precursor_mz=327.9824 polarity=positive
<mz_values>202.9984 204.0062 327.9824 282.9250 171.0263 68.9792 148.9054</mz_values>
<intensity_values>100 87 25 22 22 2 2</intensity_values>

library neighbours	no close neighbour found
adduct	[M+H]+
formula	C13H14BrNS2
fragments	282.9250 C11H8BrS2+; 204.0062 C11H8S2+; 202.9984 C11H7S2+
smiles	S(c1ccc(Br)s1)c1ccccc1CN(C)C
instrument	Orbitrap ID-X
collision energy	NCE 20/30/60 merged
